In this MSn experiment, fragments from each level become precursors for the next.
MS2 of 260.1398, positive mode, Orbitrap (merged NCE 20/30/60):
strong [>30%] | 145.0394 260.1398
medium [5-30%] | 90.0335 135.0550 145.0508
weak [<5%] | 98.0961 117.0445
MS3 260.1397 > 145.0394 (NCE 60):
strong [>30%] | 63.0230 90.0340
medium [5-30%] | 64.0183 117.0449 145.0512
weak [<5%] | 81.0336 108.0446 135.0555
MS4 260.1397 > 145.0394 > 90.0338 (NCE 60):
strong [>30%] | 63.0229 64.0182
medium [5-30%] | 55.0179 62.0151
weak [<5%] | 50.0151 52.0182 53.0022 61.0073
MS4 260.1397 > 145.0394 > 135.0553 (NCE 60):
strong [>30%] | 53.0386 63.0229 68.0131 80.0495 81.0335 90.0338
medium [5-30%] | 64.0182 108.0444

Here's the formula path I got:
C14H18N3O2+ -(C6H13NO)-> C8H5N2O+ -(C2HNO)-> C6H4N+
adduct	[M+H]+
formula	C14H17N3O2
smiles	O=C(c1ccc2[nH]ncc2c1)N1CCC(CO)CC1
